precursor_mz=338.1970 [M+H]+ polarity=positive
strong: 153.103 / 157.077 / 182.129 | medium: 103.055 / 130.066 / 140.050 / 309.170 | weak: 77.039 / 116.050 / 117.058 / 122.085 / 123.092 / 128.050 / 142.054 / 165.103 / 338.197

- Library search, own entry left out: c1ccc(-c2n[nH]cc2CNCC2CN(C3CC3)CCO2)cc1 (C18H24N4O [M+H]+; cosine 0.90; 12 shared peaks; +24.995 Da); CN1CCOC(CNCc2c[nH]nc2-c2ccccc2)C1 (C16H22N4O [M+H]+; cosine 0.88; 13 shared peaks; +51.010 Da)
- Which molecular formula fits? C19H23N5O
- Characteristic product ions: 77.039 = phenyl
- Functional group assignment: secondary amine; benzene ring; pyrazole
- Structure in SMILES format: Cn1nccc1C1OCCC1CNCc1c[nH]nc1-c1ccccc1
- Instrument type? Bruker timsTOF Pro 2
- Energy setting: stepped 20/40/60 eV
- Collision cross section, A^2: 176.8
